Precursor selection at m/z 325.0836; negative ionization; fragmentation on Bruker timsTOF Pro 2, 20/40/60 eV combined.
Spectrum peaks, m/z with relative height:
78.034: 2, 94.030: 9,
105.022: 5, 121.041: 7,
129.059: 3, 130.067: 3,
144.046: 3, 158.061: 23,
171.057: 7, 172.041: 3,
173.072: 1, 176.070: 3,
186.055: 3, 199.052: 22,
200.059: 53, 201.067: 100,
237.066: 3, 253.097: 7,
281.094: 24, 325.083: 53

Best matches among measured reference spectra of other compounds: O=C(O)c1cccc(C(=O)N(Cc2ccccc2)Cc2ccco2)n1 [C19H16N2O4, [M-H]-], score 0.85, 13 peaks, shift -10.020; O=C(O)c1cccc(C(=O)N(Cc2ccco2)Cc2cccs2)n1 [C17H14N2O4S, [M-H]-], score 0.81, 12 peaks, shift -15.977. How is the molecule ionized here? [M-H]-. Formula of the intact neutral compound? C17H14N2O5. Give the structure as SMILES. O=C(O)c1cccc(C(=O)N(Cc2ccco2)Cc2ccco2)n1.
